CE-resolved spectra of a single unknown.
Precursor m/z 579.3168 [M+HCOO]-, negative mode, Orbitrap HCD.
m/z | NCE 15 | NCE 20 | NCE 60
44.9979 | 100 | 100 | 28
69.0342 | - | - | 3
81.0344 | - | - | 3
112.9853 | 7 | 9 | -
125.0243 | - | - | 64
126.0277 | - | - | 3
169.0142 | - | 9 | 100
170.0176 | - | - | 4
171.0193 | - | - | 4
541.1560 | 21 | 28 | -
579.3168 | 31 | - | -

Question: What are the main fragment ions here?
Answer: 125.0243 C6H5O3-, 44.9979 CHO2-
Question: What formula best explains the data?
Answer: C30H46O8
Question: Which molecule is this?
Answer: Neriifolin
Question: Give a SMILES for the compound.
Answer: COC1C(O)C(C)OC(OC2CCC3(C)C(CCC4C3CCC3(C)C(C5=CC(=O)OC5)CCC43O)C2)C1O
Question: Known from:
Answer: Nerium oleander, Thevetia peruviana, among others
